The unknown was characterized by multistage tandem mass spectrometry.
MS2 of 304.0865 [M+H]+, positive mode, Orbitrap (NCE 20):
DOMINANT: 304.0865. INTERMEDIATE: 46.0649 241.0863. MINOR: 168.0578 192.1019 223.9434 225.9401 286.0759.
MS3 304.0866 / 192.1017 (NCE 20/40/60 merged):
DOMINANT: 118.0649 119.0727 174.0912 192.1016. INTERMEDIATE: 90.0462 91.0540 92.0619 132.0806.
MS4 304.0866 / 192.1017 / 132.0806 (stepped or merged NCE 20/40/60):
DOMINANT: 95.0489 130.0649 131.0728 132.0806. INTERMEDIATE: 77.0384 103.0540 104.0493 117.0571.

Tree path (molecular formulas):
C14H20Cl2NO2+, minus C3H6Cl2 gives C11H14NO2+, minus C2H4O2 gives C9H10N+
Q: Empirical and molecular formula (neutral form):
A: C14H19Cl2NO2
Q: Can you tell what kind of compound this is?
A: Organic nitrogen compounds > Organonitrogen compounds > Nitrogen mustard compounds
Q: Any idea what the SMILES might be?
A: C(Cl)CN(CCCl)c1ccc(CCCC(=O)O)cc1
Q: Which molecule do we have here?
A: chlorambucil
